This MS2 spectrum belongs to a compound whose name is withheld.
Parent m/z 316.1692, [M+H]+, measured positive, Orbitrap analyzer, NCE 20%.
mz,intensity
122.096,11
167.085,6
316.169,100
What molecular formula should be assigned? C22H21NO. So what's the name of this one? 2-[1,1'-biphenyl]-4-yl-N-ethyl-N-phenylacetamide. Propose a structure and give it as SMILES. CCN(C(=O)Cc1ccc(-c2ccccc2)cc1)c1ccccc1.
